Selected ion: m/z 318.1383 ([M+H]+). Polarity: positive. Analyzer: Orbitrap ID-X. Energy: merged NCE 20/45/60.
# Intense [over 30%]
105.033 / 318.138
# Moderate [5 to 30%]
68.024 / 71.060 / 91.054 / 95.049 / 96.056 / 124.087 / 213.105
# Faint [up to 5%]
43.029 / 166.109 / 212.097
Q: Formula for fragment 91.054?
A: C7H7+
Q: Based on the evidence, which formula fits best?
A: C15H19N5OS
Q: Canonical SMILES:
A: c1(NCC)nc(NCC)nc(SCC(=O)c2ccccc2)n1
